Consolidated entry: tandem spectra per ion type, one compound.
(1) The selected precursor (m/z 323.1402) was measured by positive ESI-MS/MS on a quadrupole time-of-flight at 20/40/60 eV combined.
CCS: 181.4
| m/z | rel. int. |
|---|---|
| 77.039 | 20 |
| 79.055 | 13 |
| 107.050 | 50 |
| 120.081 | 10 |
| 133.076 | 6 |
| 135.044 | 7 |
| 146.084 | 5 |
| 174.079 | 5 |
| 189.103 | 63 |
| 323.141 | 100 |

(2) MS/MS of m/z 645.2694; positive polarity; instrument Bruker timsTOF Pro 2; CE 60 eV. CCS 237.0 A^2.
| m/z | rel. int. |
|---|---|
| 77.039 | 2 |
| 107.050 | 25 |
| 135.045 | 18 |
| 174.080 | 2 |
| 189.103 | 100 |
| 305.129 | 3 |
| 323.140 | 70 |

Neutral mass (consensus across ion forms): 322.1329 from 323.1402 as [M+H]+; 322.1311 from 645.2694 as [2M+H]+
Formula	C19H18N2O3
Fragments	from the [2M+H]+ precursor, 323.140 C19H19N2O3+; 305.129 C19H17N2O2+; 189.103 C11H13N2O+; 135.045 C8H7O2+; 107.050 C7H7O+
Smiles	c1(-c2ccc(C)c(NC(=O)Cc3ccccc3O)c2)nc(C)co1
